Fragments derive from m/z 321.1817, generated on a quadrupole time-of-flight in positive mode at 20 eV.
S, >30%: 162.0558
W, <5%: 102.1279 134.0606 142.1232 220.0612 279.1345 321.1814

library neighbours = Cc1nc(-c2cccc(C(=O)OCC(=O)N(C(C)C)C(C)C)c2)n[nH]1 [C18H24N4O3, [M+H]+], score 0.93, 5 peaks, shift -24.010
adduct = [M+H]+
candidate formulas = C17H24N2O4 (+2.5 ppm), C15H29O5P (-2.6 ppm), C7H23ClF2N10 (-6.1 ppm); 26 CHNOPSFCl formulas within 10 ppm
formula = C17H24N2O4
precursor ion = C17H25N2O4+
fragments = 279.1345 C14H19N2O4+, 220.0612 C11H10NO4+, 162.0558 C9H8NO2+
neutral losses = C3H6 (propene) to 279.1345
groups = ester; amide; benzene ring
smiles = CC(=O)Nc1cccc(C(=O)OCC(=O)N(C(C)C)C(C)C)c1
